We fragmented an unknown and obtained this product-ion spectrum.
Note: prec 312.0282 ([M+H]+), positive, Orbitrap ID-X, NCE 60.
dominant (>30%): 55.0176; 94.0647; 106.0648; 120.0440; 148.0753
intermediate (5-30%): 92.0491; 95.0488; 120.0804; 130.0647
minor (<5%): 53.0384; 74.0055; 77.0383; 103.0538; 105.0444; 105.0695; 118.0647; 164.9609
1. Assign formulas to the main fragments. 148.0753 C9H10NO+; 94.0647 C6H8N+; 55.0176 C3H3O+
2. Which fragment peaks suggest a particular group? 77.0383 = phenyl
3. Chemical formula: C12H13N3OS3
4. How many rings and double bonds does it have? 8
5. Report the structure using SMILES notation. CSc1nsc(SCCC(=O)Nc2ccccc2)n1
